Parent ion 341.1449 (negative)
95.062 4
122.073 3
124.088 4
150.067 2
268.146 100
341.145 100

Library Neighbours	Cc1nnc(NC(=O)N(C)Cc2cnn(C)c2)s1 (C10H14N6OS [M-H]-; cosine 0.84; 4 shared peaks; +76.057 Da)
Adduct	[M-H]-
Formula	C18H22N4OS
Smiles	N1(C(=O)C2(c3ccccc3)CC2)CCCC(Nc2nc(C)ns2)C1
Instrument	Bruker timsTOF Pro 2
Collision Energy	stepped 20/40/60 eV
Ccs	181.6
